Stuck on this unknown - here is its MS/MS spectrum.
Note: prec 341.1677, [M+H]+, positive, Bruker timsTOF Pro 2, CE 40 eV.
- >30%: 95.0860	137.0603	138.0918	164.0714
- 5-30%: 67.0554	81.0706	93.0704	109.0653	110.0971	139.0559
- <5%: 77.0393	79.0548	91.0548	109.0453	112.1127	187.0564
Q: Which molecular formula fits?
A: C17H22F2N2O3
Q: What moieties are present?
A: methoxy, urea, benzene ring, pyrrolidine
Q: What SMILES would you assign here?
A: C(NC(=O)N1CCC2CCCC21)c1cc(OC)ccc1OC(F)F
